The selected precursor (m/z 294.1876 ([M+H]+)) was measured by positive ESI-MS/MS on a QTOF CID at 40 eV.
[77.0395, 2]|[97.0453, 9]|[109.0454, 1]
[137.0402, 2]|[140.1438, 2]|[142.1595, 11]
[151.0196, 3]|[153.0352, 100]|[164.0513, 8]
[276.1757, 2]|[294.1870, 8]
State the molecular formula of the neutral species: C17H24FNO2
What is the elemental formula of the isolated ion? C17H25FNO2+
Candidate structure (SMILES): CC(C)C1(C)CCN(Cc2ccc(F)cc2C(=O)O)CC1
What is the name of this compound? 5-fluoro-2-{[4-methyl-4-(propan-2-yl)piperidin-1-yl]methyl}benzoic acid
